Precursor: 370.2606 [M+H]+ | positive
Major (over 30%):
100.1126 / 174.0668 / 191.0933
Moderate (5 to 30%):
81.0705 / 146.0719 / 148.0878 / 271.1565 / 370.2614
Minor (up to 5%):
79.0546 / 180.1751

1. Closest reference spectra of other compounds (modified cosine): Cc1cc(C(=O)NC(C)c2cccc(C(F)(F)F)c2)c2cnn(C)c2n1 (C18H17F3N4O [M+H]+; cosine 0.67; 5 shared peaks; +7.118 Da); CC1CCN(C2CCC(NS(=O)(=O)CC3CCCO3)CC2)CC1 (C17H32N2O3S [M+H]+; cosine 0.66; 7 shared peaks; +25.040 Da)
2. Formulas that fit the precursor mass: C21H31N5O (+1.3 ppm), C17H36FNO6 (+1.8 ppm), C18H32FN5O2 (-1.8 ppm), C13H35N7O3S (+3.0 ppm); 19 CHNOPSFCl formulas within 10 ppm
3. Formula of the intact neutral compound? C21H31N5O
4. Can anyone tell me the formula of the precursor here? C21H32N5O+
5. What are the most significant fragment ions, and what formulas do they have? 191.0933 C9H11N4O+, 174.0668 C9H8N3O+, 100.1126 C6H14N+
6. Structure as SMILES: Cc1cc(C(=O)NC2CCC(N3CCC(C)CC3)CC2)c2cnn(C)c2n1
7. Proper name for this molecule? 1,6-dimethyl-N-[4-(4-methylpiperidin-1-yl)cyclohexyl]-1H-pyrazolo[3,4-b]pyridine-4-carboxamide
8. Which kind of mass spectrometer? Bruker timsTOF Pro 2
9. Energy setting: 40 eV
10. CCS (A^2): 193.7
